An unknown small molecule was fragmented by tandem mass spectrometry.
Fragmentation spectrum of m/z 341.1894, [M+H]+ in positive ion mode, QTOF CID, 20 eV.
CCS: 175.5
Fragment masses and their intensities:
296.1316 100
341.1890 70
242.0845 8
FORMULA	C18H21FN6
SMILES	CN(C)C1CCCN(c2ccc3nnc(-c4ccccc4F)n3n2)C1
